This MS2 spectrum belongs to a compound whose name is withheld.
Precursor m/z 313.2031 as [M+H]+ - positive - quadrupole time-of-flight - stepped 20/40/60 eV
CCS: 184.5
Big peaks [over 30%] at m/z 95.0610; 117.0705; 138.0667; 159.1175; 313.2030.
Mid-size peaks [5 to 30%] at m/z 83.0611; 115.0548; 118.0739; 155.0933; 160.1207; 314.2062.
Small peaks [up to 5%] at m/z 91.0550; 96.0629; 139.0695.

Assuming [M+H]+, subtracting the adduct gives 313.2031 - 1.0073 = 312.1958 Da for the neutral.
How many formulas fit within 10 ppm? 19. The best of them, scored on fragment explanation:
C15H25FN4O2 -1.1 ppm, 86%
C18H24N4O +2.6 ppm, 88%
C15H28N4OS -8.2 ppm, 85%
On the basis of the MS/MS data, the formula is C18H24N4O (+2.6 ppm; 9 rings and double bonds).
So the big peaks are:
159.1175 C12H15+, loss of C6H10N4O
138.0667 C6H8N3O+, loss of C12H17N
117.0705 C9H9+, loss of C9H16N4O
95.0610 C5H7N2+, loss of C13H18N2O
83.0611 C4H7N2+, loss of C14H18N2O
Answer: 1-[(1-methyl-1H-pyrazol-5-yl)methyl]-3-[6-(propan-2-yl)-2,3-dihydro-1H-inden-1-yl]urea; C18H24N4O; CC(C)c1ccc2c(c1)C(NC(=O)NCc1ccnn1C)CC2
